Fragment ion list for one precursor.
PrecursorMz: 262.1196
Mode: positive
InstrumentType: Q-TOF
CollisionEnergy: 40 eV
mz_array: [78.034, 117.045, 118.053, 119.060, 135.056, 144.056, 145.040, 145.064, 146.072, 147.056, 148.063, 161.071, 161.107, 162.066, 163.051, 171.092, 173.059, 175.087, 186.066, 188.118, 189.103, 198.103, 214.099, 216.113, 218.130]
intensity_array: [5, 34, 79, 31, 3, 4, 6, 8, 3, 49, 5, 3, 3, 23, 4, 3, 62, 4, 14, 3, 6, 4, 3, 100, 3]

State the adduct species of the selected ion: [M+H]+. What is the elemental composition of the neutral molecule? C13H15N3O3. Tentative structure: CC(C)C(NC(=O)c1ccc2nccn2c1)C(=O)O.
